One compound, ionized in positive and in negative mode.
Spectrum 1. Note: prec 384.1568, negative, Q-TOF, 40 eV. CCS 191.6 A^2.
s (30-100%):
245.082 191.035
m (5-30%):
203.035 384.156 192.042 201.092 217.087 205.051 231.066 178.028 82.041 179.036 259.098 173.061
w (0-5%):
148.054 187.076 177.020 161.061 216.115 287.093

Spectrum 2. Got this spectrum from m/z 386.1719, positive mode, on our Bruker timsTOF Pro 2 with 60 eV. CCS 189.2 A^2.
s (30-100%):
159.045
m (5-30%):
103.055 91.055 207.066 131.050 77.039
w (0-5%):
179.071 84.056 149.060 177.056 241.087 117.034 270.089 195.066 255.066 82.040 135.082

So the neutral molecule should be 385.1641 from 384.1568 as [M-H]-, 385.1646 from 386.1719 as [M+H]+.
formula: C20H23N3O5
fragments: from the [M-H]- precursor, 245.082 C14H13O4-; 217.087 C13H13O3-; 205.051 C11H9O4-; 201.092 C13H13O2-; 191.035 C10H7O4-
name: 6-(4-hydroxy-6-methoxy-7-methyl-3-oxo-1,3-dihydro-2-benzofuran-5-yl)-4-methyl-N-(1H-pyrazol-4-yl)hex-4-enamide
smiles: COc1c(C)c2c(c(O)c1CC=C(C)CCC(=O)Nc1cn[nH]c1)C(=O)OC2
